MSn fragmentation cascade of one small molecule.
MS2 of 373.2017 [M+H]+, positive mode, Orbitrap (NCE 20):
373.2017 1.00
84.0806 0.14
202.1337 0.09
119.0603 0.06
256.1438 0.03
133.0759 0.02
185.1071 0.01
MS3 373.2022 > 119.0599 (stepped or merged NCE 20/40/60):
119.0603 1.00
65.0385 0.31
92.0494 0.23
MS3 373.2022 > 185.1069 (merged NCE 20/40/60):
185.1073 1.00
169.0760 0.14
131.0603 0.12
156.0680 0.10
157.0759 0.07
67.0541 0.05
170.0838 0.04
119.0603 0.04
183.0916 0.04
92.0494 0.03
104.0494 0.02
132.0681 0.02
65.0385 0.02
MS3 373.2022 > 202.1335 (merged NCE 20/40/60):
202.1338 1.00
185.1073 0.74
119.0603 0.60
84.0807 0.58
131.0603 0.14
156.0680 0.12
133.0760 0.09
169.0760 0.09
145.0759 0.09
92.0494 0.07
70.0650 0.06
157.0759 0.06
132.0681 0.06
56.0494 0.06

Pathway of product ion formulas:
C23H25N4O+ -(C16H18N2O)-> C7H7N2+
C23H25N4O+ -(C11H12N2O)-> C12H13N2+
C23H25N4O+ -(C11H9NO)-> C12H16N3+
What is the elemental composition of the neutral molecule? C23H24N4O. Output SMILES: C1(c2nc3ccccc3[nH]2)CCCCN1C(=O)CCn1ccc2ccccc21. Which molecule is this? 1-[2-(1H-benzimidazol-2-yl)piperidin-1-yl]-3-(1H-indol-1-yl)propan-1-one.
